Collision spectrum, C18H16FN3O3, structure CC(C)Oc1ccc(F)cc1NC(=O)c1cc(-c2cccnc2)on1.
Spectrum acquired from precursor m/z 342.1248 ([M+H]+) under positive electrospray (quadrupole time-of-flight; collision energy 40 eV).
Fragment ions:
78.035|0.020; 79.042|0.097; 92.050|0.030; 104.050|0.023; 105.045|0.039; 106.029|0.043; 119.061|0.045; 129.045|0.097; 147.056|1.000
Ion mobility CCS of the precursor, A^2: 194.3
